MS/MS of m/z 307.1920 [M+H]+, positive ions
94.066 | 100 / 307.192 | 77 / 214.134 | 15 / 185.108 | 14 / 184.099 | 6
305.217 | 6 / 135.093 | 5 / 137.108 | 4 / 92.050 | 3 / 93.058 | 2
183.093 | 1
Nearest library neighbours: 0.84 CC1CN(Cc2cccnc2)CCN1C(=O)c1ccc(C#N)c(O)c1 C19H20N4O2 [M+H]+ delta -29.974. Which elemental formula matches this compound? C19H22N4. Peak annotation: 214.134 C13H16N3+, 185.108 C12H13N2+, 184.099 C12H12N2+, 137.108 C8H13N2+, 135.093 C8H11N2+, 94.066 C6H8N+. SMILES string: CN(Cc1cccnc1)CC1CCN(c2ccc(C#N)cc2)C1. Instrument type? Bruker timsTOF Pro 2. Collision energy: 20 eV. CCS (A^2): 170.8.
